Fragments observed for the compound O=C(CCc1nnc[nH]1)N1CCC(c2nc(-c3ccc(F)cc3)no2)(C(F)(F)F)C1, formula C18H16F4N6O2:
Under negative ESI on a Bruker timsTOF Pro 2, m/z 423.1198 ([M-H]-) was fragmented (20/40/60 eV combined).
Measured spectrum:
94.041[19] = C4H4N3-
96.025[2]
119.025[3]
122.036[55] = C5H4N3O-
130.012[6]
139.031[5]
139.062[7] = C5H7N4O-
146.037[3] = C7H4N3O-
165.078[19] = C7H9N4O-
213.047[7] = C12H6FN2O-
240.059[12] = C10H8F2N3O2-
260.066[17] = C10H9F3N3O2-
271.051[6]
280.070[6] = C13H9F3N3O-
300.079[20]
403.116[4] = C18H14F3N6O2-
423.120[100] = C18H15F4N6O2-
